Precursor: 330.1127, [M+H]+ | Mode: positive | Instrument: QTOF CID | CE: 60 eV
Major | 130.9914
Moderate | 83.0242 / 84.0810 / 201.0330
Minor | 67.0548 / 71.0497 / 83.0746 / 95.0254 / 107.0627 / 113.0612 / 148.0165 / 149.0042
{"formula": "C13H19N3O5S", "smiles": "C=C(C)CC(NS(=O)(=O)c1cnn(C2CCOC2)c1)C(=O)O"}
